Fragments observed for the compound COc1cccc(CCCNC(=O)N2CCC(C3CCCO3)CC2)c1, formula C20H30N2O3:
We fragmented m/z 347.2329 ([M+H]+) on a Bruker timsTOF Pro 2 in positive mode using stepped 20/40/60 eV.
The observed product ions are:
121.0656;6 C8H9O+,138.1286;32 C9H16N+,156.1391;100 C9H18NO+,182.1183;47 C10H16NO2+,347.2333;39 C20H31N2O3+
CCS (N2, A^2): 183.5
